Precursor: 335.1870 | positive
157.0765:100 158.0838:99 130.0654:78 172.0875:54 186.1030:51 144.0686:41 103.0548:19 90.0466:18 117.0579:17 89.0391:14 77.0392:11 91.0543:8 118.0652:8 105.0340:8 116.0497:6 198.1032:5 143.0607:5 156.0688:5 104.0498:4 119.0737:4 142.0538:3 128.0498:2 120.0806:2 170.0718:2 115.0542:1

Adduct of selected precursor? [M+H]+
Candidate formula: C20H22N4O
Label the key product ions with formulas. 186.1030 C11H12N3+, 172.0875 C10H10N3+, 158.0838 C10H10N2+, 157.0765 C10H9N2+, 144.0686 C9H8N2+, 130.0654 C9H8N+, 103.0548 C8H7+, 90.0466 C7H6+
Motif-indicating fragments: 91.0543 = benzyl/tropylium; 77.0392 = phenyl
Hydrogen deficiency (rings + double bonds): 12
Structure, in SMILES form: CNC(=O)c1ccc(CN(C)Cc2ccc(-n3ccnc3)cc2)cc1
MS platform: Bruker timsTOF Pro 2
CE: 60 eV
CCS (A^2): 177.0
